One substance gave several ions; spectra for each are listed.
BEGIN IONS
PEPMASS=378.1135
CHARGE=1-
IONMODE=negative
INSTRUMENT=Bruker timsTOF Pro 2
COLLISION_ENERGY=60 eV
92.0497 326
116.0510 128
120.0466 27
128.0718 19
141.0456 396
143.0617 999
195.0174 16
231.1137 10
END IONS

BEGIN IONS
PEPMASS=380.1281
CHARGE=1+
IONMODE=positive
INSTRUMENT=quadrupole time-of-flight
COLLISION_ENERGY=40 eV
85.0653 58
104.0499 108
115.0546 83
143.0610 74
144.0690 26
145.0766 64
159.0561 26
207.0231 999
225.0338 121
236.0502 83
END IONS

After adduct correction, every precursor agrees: 379.1208 from 378.1135 as [M-H]-; 379.1208 from 380.1281 as [M+H]+.
- What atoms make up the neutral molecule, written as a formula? C17H21N3O5S
- Which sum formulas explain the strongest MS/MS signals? from the [M-H]- precursor, 143.0617 C9H7N2-; 141.0456 C9H5N2-; 116.0510 C8H6N-; 92.0497 C6H6N-
- Give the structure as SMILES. O=C(O)CCN(C1CCOCC1)S(=O)(=O)c1cnn(-c2ccccc2)c1
